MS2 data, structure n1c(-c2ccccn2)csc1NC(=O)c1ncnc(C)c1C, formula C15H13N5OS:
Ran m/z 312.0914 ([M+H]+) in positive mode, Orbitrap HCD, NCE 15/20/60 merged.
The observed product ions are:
{"Mz": [53.0382, 66.0334, 80.0490, 107.0600, 109.0756, 136.0212, 204.0225, 312.0911], "ab": [3, 31, 7, 14, 6, 5, 44, 100]}
